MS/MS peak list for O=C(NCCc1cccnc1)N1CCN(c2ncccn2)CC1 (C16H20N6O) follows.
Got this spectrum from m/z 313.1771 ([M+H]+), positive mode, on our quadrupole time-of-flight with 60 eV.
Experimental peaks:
mass & Height & Annotation \\
77.039 & 41 & C6H5+ \\
78.034 & 135 & C5H4N+ \\
79.029 & 185 & C4H3N2+ \\
79.055 & 26 &  \\
80.050 & 206 & C5H6N+ \\
81.045 & 40 & C4H5N2+ \\
93.057 & 235 & C6H7N+ \\
95.061 & 228 & C5H7N2+ \\
96.057 & 118 & C4H6N3+ \\
106.065 & 274 & C7H8N+ \\
120.056 & 48 & C6H6N3+ \\
122.072 & 999 & C6H8N3+ \\
133.064 & 58 &  \\
148.087 & 108 & C8H10N3+ \\
149.071 & 82 & C8H9N2O+ \\
149.084 & 105 & C7H9N4+ \\
Collision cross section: 164.0
